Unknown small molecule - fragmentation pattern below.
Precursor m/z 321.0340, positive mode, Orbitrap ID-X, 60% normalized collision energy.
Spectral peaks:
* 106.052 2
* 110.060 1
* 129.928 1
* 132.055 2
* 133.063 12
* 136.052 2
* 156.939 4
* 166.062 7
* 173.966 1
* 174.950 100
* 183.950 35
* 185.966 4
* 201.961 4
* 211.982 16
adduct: [M+H]+
neutral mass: 320.0273
precursor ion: C13H14BrN4O+
fragments: 211.982 C7H7BrN3+, 183.950 C5H3BrN3+, 133.063 C7H7N3+
formula: C13H13BrN4O
rdbe: 9
groups: aniline nitrogen; pyridine; pyrimidine; aryl bromide
smiles: Cc1cc(OC2CN(c3ncc(Br)cn3)C2)ccn1
